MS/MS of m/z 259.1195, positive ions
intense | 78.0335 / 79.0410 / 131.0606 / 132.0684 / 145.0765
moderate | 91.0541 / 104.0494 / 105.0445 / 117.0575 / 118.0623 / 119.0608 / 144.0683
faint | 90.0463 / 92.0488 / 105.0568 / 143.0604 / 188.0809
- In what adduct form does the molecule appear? [M+H]+
- Possible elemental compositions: C13H14N4O2 (+2.1 ppm), C11H19N2O3P (-4.3 ppm), C12H18O6 (+7.3 ppm), C8H20FN2O4P (-8.7 ppm), C9H20ClFN2O3 (-9.4 ppm); 17 CHNOPSFCl formulas within 10 ppm
- Which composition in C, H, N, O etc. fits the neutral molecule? C13H14N4O2
- What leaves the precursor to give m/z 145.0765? C4H6N2O2
- Structure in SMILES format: CN1CC(=O)N(CCc2cn3ccccc3n2)C1=O
- MS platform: Bruker timsTOF Pro 2
- Collision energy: 60 eV
- CCS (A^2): 156.0
